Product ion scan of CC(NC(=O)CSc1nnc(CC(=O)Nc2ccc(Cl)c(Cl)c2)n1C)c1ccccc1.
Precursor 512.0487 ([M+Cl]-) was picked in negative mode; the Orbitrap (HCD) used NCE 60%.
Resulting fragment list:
m/z:57.9751, I:91, id:CNS-; m/z:65.9980, I:9; m/z:114.0126, I:57, id:C3H4N3S-; m/z:114.0377, I:7; m/z:127.0203, I:100; m/z:128.0281, I:13, id:C4H6N3S-; m/z:136.0509, I:10; m/z:140.0279, I:19, id:C7H7ClN-; m/z:142.0437, I:36; m/z:152.9999, I:7; m/z:159.9722, I:8, id:C6H4Cl2N-; m/z:168.0229, I:89, id:C8H7ClNO-; m/z:185.9516, I:7, id:C7H2Cl2NO-; m/z:226.9776, I:46; m/z:257.1399, I:14; m/z:283.0159, I:9, id:C11H9Cl2N4O-; m/z:289.1117, I:21
